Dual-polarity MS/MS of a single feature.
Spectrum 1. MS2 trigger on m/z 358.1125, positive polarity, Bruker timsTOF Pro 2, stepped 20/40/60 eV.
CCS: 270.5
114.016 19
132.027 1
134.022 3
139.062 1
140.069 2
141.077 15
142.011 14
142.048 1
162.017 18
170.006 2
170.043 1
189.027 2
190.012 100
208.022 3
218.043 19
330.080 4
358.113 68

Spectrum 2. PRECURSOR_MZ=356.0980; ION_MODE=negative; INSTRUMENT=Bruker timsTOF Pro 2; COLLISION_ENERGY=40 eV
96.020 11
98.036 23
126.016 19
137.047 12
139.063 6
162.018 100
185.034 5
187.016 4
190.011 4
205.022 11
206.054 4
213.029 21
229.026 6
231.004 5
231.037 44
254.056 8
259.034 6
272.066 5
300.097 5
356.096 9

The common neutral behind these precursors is 357.1052 from 358.1125 as [M+H]+, 357.1053 from 356.0980 as [M-H]-.
FORMULA: C14H14F3N5O3
FRAGMENTS: from the [M+H]+ precursor, 330.080 C12H11F3N5O3+; 218.043 C9H7F3NO2+; 190.012 C7H3F3NO2+; 162.017 C6H3F3NO+; 141.077 C5H9N4O+
SMILES: CCOc1nc(C(F)(F)F)ccc1C(=O)N1CCn2c(n[nH]c2=O)C1
NAME: 7-[2-ethoxy-6-(trifluoromethyl)pyridine-3-carbonyl]-2H,3H,5H,6H,7H,8H-[1,2,4]triazolo[4,3-a]pyrazin-3-one
